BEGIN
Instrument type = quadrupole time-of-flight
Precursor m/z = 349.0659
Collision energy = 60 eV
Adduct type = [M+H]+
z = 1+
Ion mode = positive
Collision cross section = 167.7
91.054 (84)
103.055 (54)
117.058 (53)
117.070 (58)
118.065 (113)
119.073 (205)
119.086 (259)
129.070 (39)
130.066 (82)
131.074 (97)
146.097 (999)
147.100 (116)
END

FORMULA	C15H17BrN4O
SMILES	O=C1NCCC1Nc1ccc(CCn2cc(Br)cn2)cc1
NAME	3-({4-[2-(4-bromo-1H-pyrazol-1-yl)ethyl]phenyl}amino)pyrrolidin-2-one
